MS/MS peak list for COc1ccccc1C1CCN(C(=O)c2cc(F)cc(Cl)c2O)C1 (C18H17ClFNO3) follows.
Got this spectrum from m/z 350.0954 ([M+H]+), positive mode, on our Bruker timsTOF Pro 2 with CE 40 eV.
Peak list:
91.0547 8 C7H7+
105.0699 3 C8H9+
107.0494 3 C7H7O+
116.9903 8 C5H3ClF+
119.0513 3
121.0665 3
144.9854 2 C6H3ClFO+
146.0734 8
161.0963 26 C11H13O+
172.9805 100 C7H3ClFO2+
178.1232 6
